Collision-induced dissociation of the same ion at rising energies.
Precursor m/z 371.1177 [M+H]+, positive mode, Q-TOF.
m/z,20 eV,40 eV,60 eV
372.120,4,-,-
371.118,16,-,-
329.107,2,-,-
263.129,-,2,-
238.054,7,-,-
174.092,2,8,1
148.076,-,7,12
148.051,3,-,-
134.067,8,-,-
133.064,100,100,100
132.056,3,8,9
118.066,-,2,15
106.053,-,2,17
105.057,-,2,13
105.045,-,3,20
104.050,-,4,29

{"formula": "C18H18N4O3S", "smiles": "c1(NS(=O)(=O)c2ccc3c(c2)CC(C)N3C(C)=O)cccc2cn[nH]c12"}
